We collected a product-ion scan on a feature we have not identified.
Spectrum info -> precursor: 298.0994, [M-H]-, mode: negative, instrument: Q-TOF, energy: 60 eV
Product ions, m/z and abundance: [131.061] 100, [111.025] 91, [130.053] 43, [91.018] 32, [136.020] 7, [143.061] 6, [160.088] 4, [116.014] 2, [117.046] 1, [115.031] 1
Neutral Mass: 299.1070
Precursor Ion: C16H13FN3O2-
Fragments: 136.020 C7H3FNO-; 131.061 C8H7N2-; 130.053 C8H6N2-; 111.025 C6H4FO-; 91.018 C6H3O-
Formula: C16H14FN3O2
Rdbe: 11
Groups: amide; phenol; benzene ring; imidazole; aryl fluoride
Smiles: c12ccccc1[nH]c(CCNC(=O)c1c(O)cccc1F)n2
